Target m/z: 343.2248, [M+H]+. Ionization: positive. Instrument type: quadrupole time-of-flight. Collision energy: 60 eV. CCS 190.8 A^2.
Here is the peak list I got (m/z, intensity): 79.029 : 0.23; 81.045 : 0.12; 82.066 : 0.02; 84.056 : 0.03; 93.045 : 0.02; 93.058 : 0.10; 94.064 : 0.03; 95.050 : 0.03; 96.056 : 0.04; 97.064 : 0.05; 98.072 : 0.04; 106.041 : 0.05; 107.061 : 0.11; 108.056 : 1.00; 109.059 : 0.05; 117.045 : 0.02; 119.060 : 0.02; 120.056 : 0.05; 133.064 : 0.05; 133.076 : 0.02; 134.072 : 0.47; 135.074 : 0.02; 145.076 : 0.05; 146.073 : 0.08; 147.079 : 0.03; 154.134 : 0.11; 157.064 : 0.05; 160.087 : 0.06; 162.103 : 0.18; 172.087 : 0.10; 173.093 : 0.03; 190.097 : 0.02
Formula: C18H26N6O. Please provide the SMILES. CC(C)(C)Cc1cc(NC(=O)C2CCN(c3cnccn3)CC2)[nH]n1.
